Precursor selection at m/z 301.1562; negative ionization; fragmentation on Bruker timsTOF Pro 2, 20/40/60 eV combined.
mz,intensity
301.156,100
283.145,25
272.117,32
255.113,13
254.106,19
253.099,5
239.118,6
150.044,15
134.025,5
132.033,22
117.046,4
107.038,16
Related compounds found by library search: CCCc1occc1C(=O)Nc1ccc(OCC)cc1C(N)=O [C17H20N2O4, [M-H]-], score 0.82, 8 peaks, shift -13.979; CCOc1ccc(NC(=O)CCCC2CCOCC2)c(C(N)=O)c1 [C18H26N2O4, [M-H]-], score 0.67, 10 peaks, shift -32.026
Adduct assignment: [M-H]-
What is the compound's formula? C17H22N2O3
What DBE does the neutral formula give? 8
Give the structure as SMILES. N(C(=O)C1CC12CCCC2)c1ccc(OCC)cc1C(N)=O
